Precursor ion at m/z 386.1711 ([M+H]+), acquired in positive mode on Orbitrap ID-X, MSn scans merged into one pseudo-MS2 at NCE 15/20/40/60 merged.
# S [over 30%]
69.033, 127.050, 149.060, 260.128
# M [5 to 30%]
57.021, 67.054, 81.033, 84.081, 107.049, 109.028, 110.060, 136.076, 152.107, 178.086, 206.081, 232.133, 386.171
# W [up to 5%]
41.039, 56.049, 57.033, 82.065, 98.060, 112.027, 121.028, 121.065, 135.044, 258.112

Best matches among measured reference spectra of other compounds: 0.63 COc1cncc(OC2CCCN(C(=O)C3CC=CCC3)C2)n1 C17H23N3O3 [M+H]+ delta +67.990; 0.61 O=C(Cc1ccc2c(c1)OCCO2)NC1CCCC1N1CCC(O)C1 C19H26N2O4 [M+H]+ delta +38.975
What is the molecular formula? C20H23N3O5
Annotate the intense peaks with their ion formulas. 260.128 C15H18NO3+, 152.107 C9H14NO+, 149.060 C9H9O2+, 127.050 C5H7N2O2+, 69.033 C4H5O+
Functional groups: amide; methoxy; benzene ring; piperidine; pyrimidine
Write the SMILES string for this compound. COc1cnc(OC2CCN(C(=O)C3Oc4ccccc4OC3C)CC2)nc1
